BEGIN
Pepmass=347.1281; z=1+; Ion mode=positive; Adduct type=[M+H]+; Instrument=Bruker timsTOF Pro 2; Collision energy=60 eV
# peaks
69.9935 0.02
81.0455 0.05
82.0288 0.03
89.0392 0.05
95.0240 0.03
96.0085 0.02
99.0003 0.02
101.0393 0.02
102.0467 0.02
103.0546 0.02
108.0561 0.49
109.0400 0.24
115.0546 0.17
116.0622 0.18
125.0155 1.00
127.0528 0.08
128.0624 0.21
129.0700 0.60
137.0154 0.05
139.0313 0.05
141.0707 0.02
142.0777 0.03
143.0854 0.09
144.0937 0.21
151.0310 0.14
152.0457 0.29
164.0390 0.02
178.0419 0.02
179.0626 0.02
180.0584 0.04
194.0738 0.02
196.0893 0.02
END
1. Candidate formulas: C17H19ClN4O2 (+3.4 ppm), C15H23FN2O2S2 (+6.7 ppm), C10H24FN4O4PS (-9.2 ppm); 87 CHNOPSFCl formulas within 10 ppm
2. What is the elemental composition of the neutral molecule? C17H19ClN4O2
3. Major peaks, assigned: 152.0457 C6H6N3O2+, 129.0700 C10H9+, 125.0155 C7H6Cl+, 109.0400 C5H5N2O+, 108.0561 C5H6N3+
4. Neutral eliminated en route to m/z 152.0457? C11H14ClN
5. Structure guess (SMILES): COc1nccc(NC(=O)N2CCC(c3ccc(Cl)cc3)CC2)n1
6. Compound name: 4-(4-chlorophenyl)-N-(2-methoxypyrimidin-4-yl)piperidine-1-carboxamide
